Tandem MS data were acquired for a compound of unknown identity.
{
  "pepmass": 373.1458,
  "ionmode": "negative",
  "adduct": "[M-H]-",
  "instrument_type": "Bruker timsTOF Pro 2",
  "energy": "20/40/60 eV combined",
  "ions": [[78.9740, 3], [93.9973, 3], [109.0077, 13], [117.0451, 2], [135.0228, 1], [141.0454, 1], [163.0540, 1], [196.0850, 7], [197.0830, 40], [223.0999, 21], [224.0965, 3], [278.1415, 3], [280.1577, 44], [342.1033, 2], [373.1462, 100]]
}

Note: [M-H]- assumed; M = 373.1458 + 1.0073 = 374.1531 Da.
There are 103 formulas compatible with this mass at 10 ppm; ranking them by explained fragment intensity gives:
C17H22N6O2S +1.6 ppm, 98%
C17H28ClN2O3P +1.3 ppm, 86%
C14H23FN6O3S -1.5 ppm, 85%
C12H25F2N4O5P 0.0 ppm, 84%
C15H24FN4O4P +3.1 ppm, 84%
Scoring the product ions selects C17H22N6O2S (mass error +1.6 ppm, RDBE 10).
Top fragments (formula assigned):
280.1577 C16H18N5-, loss of CH3NO2S
223.0999 C13H11N4-, loss of C4H10N2O2S
197.0830 C11H9N4-, loss of C6H12N2O2S
109.0077 CH5N2O2S-, loss of C16H16N4
93.9973 CH4NO2S-, loss of C16H17N5
Fragment-to-structure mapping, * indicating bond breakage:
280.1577 *NC1CCN(c2nc3cc(C)nn3c3ccccc23)CC1
197.0830 *N(*)c1nc2cc(C)nn2c2ccccc12
109.0077 *NS(=O)(=O)NC
93.9973 *S(=O)(=O)NC
Answer: C17H22N6O2S, CNS(=O)(=O)NC1CCN(c2nc3cc(C)nn3c3ccccc23)CC1
